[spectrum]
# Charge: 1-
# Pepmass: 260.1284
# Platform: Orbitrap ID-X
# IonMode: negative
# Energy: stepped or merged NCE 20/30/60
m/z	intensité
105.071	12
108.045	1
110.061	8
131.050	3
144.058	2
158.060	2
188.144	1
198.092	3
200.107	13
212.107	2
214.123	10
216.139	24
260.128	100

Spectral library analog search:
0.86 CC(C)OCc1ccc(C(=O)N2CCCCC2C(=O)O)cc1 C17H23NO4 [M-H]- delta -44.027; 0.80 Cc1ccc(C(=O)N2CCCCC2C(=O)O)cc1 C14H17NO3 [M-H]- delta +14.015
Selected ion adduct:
[M-H]-
Mass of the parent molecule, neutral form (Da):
261.1365
Determine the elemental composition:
C15H19NO3
Which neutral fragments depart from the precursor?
CO2 (carbon dioxide) to 216.139, CH2O2 (formic acid (or H2O + CO)) to 214.123
Which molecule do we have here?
1-(2,3-DIMETHYLBENZOYL)PIPERIDINE-2-CARBOXYLIC ACID
What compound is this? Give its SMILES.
Cc1cccc(C(=O)N2CCCCC2C(=O)O)c1C
